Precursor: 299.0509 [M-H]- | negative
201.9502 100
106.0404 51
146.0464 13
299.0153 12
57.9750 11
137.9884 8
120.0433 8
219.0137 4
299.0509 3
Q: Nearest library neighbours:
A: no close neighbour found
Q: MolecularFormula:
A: C13H9FN6S
Q: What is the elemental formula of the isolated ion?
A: C13H8FN6S-
Q: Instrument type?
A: Orbitrap ID-X
Q: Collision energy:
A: 45% (normalized)
